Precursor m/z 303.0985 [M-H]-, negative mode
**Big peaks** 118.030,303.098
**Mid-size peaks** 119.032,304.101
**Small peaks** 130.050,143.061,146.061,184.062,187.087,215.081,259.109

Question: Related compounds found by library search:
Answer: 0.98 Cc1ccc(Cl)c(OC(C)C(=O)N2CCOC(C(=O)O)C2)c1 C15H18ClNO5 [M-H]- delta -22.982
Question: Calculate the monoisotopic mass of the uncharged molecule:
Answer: 304.1059
Question: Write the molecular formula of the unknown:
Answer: C15H16N2O5
Question: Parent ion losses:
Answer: CO2 (carbon dioxide) to 259.109
Question: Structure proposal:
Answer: N#Cc1ccccc1OC(C)C(=O)N1CCOC(C(=O)O)C1
Question: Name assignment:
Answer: 4-[2-(2-cyanophenoxy)propanoyl]morpholine-2-carboxylic acid
Question: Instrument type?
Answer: Bruker timsTOF Pro 2
Question: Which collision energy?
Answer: 20 eV
Question: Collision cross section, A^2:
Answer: 179.7
